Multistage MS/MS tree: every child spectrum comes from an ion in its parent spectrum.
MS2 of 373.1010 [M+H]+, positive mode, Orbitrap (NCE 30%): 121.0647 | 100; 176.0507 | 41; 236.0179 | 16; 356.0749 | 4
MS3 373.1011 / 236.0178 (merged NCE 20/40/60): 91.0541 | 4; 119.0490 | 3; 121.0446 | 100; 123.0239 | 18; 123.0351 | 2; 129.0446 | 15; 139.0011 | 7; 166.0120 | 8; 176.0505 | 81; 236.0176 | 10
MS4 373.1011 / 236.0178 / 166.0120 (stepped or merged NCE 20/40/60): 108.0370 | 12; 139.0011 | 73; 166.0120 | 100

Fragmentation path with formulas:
C19H18FN2O3S+, minus C8H11NO gives C11H7FNO2S+, minus C3H2O2 gives C8H5FNS+
{"formula": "C19H17FN2O3S", "smiles": "COc1cccc(CNC(=O)CSc2ncc(-c3ccc(F)cc3)o2)c1"}
